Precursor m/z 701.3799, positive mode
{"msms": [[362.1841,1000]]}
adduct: [2M+Na]+
formula: C20H25N3O2
fragments: 362.1841 C20H25N3NaO2+
rdbe: 10
smiles: O=C(Nc1cnn(Cc2ccccc2)c1)C1CC2CC(O)CC(C2)C1
instrument: Bruker timsTOF Pro 2
collision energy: 60 eV
ccs: 261.8
